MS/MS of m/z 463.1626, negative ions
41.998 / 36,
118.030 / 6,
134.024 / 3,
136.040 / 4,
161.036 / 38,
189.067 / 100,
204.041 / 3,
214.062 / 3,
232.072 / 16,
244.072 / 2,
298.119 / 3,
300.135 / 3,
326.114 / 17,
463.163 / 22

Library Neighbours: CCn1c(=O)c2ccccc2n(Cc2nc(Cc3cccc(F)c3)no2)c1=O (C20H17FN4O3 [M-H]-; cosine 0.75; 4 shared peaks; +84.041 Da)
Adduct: [M-H]-
Formula: C24H24N4O6
Fragments: 326.114 C17H16N3O4-, 232.072 C11H10N3O3-, 204.041 C9H6N3O3-, 189.067 C10H9N2O2-, 161.036 C8H5N2O2-, 136.040 C7H6NO2-, 118.030 C7H4NO-, 41.998 CNO-
Smiles: CCn1c(=O)[nH]c2cc(C(=O)N3CCC(C(=O)Nc4ccc5c(c4)OCO5)CC3)ccc2c1=O
Instrument: Orbitrap ID-X, MSn scans merged into one pseudo-MS2
Collision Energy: NCE 20/40/45/60 merged
